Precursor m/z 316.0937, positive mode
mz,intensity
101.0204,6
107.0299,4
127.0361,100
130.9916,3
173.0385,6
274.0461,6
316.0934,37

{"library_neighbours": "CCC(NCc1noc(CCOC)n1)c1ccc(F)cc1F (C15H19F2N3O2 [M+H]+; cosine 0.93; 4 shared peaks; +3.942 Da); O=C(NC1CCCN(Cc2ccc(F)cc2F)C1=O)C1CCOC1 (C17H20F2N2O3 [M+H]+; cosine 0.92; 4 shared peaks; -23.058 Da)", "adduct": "[M+H]+", "neutral_mass": "315.0853", "candidate_formulas": "C15H13N3O5 (+2.9 ppm), C13H15F2N3O2S (+3.6 ppm), C9H14N7O4P (+6.1 ppm), C10H22ClN3O2S2 (+7.1 ppm); 53 CHNOPSFCl formulas within 10 ppm", "formula": "C13H15F2N3O2S", "fragments": "274.0461 C10H10F2N3O2S+, 173.0385 C6H9N2O2S+, 127.0361 C7H5F2+", "groups": "sulfonamide, benzene ring, imidazole, aryl fluoride", "smiles": "CC(C)n1cnc(S(=O)(=O)NCc2cc(F)ccc2F)c1", "instrument": "Bruker timsTOF Pro 2", "collision_energy": "stepped 20/40/60 eV", "ccs": "165.1"}
